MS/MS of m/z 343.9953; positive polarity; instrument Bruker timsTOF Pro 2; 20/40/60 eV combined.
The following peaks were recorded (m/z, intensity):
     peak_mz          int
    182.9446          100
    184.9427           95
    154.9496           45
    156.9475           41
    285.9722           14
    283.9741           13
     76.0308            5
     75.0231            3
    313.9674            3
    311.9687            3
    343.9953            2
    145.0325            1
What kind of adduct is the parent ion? [M+H]+. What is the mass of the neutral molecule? 342.9878. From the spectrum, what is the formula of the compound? C13H14BrNO3S. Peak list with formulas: 283.9741 C11H11BrNOS+; 182.9446 C7H4BrO+; 154.9496 C6H4Br+; 76.0308 C6H4+; 75.0231 C6H3+. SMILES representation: COC(=O)C1(NC(=O)c2ccccc2Br)CCSC1.
